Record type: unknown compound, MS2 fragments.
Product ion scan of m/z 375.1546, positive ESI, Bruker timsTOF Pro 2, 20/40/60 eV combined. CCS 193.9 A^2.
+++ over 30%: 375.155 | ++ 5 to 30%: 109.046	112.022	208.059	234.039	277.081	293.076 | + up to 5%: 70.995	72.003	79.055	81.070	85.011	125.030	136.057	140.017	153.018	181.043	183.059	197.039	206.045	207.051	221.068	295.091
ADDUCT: [M+H]+
NEUTRAL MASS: 374.1464
PRECURSOR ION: C20H24FN2O2S+
FRAGMENTS: 293.076 C14H14FN2O2S+; 234.039 C12H9FNOS+; 109.046 C7H6F+
DIAGNOSTIC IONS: 109.046 = fluorobenzyl
FORMULA: C20H23FN2O2S
RDBE: 10
GROUPS: amide; benzene ring; morpholine; thiazole; aryl fluoride
SMILES: Cc1nc(Cc2ccc(F)cc2)sc1C(=O)N1CCOCC12CCCC2
